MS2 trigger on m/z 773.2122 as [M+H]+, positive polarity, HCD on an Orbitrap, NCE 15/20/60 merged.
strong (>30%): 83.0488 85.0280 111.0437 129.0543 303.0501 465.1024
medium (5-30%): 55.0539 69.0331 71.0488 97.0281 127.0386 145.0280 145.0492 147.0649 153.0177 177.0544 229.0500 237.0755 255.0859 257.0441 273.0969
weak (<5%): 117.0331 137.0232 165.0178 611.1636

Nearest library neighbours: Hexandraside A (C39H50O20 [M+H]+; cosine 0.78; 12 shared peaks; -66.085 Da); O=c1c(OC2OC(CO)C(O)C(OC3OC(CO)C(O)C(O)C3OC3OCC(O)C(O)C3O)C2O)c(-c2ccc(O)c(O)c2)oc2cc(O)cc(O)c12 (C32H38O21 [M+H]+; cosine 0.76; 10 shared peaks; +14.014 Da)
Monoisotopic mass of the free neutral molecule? 772.2062
Empirical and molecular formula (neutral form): C33H40O21
Determine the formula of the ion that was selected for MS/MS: C33H41O21+
Which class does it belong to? Flavonoids / Flavonoid glycosides
Elucidated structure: CC1OC(Oc2c(-c3ccc(O)c(O)c3)oc3cc(OC4OC(CO)C(O)C(O)C4O)cc(O)c3c2=O)C(O)C(O)C1OC1OC(CO)C(O)C(O)C1O
